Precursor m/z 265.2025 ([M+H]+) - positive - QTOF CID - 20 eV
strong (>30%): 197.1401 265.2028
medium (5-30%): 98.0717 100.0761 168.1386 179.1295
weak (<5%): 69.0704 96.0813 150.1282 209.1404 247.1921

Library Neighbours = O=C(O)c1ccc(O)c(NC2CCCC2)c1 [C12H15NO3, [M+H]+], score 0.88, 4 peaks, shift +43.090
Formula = C14H24N4O
Fragments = 197.1401 C9H17N4O+, 179.1295 C9H15N4+, 98.0717 C4H8N3+
Smiles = CC(C)=CCN1CCCC(O)(Cc2nncn2C)C1
Name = 3-[(4-methyl-4H-1,2,4-triazol-3-yl)methyl]-1-(3-methylbut-2-en-1-yl)piperidin-3-ol
